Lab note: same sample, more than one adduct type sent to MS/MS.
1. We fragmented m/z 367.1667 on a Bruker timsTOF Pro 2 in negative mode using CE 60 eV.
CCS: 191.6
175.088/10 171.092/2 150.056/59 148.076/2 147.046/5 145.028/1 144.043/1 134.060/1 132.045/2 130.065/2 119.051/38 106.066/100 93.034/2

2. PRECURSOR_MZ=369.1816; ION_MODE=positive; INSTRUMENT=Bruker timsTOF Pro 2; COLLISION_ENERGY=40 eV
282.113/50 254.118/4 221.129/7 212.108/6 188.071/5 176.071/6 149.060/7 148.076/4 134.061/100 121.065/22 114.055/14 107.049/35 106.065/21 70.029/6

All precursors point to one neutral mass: 368.1740 from 367.1667 as [M-H]-; 368.1743 from 369.1816 as [M+H]+.
FORMULA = C21H24N2O4
FRAGMENTS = from the [M-H]- precursor, 175.088 C10H11N2O-, 147.046 C9H7O2-, 119.051 C8H7O-, 106.066 C7H8N-
NAME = 3-(2-hydroxyphenyl)-N-[2-methyl-3-(morpholine-4-carbonyl)phenyl]propanamide
SMILES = Cc1c(NC(=O)CCc2ccccc2O)cccc1C(=O)N1CCOCC1
